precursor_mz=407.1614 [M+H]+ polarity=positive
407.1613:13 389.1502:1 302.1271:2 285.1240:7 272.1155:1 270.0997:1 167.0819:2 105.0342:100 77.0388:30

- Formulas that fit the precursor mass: C21H27FN2OS2 (-1.9 ppm), C23H22N2O5 (+3.1 ppm), C13H21ClF2N10O (-3.7 ppm); 159 CHNOPSFCl formulas within 10 ppm
- What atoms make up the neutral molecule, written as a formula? C23H22N2O5
- Major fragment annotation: 285.1240 C16H17N2O3+, 105.0342 C7H5O+, 77.0388 C6H5+
- Can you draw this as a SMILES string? COc1cc(NC(=O)c2ccccc2)c(OC)cc1NC(=O)COc1ccccc1
- Instrument: Bruker timsTOF Pro 2
- Energy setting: stepped 20/40/60 eV
- Collision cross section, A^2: 206.8
